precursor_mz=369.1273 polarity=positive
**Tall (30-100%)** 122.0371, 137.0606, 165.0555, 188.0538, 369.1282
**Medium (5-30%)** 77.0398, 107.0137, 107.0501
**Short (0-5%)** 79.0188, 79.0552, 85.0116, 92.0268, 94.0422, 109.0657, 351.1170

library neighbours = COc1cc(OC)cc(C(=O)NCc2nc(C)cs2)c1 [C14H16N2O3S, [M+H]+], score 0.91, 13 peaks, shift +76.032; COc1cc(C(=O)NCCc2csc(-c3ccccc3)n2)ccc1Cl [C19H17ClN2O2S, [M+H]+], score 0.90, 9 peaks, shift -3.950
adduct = [M+H]+
neutral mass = 368.1195
formula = C20H20N2O3S
diagnostic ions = 77.0398 = phenyl
smiles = COc1cc(OC)cc(C(=O)NCCc2csc(-c3ccccc3)n2)c1
name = 3,5-dimethoxy-N-[2-(2-phenyl-1,3-thiazol-4-yl)ethyl]benzamide
instrument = Bruker timsTOF Pro 2
collision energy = stepped 20/40/60 eV
ccs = 190.7
